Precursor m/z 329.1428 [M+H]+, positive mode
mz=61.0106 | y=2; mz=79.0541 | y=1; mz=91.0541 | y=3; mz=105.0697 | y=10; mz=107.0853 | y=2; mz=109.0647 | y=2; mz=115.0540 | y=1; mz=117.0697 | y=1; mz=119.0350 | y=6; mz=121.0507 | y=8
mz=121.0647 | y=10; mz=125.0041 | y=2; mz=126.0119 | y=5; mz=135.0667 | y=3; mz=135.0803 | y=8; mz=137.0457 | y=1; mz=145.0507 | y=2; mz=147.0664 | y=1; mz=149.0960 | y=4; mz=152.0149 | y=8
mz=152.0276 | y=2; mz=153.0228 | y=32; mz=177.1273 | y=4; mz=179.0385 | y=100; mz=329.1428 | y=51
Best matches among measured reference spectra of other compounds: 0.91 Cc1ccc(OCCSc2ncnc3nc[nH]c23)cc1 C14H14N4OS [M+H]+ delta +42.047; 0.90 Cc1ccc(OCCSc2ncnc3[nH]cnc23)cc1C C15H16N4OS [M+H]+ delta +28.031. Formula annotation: C17H20N4OS. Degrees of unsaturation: 10. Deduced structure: c1nc(SCCOc2cc(C)ccc2C(C)C)c2[nH]cnc2n1. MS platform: Orbitrap ID-X. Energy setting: stepped or merged NCE 20/30/60.
